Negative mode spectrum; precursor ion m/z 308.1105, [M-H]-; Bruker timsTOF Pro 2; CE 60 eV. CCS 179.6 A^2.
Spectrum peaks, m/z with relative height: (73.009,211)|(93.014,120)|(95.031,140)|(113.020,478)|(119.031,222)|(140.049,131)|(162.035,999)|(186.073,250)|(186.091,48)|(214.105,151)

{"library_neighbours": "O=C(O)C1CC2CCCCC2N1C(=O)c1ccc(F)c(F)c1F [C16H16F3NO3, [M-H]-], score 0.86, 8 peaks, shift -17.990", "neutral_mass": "309.1176", "candidate_formulas": "C7H19F3N5O3P (+0.1 ppm), C16H17F2NO3 (+0.4 ppm), C13H24ClNO3S (+4.0 ppm), C9H20N5O5P (-7.9 ppm); 34 CHNOPSFCl formulas within 10 ppm", "formula": "C16H17F2NO3", "fragments": "186.073 C9H10F2NO-; 113.020 C6H3F2-; 73.009 C6H-", "groups": "carboxylic acid; amide; benzene ring; pyrrolidine; aryl fluoride", "smiles": "O=C(O)C1CC2CCCCC2N1C(=O)c1cccc(F)c1F"}
